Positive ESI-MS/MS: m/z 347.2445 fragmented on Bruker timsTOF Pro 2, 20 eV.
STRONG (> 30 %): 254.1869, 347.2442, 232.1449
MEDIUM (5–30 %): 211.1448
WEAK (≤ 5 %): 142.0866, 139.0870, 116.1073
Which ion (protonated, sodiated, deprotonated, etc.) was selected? [M+H]+. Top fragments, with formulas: 254.1869 C13H24N3O2+; 232.1449 C13H18N3O+; 211.1448 C11H19N2O2+. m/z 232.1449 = C13H18N3O+. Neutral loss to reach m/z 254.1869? C6H7N. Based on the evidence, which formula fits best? C19H30N4O2. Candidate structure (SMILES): CC1CN(C(=O)NC2CCN(CCc3ccncc3)CC2)CC(C)O1.
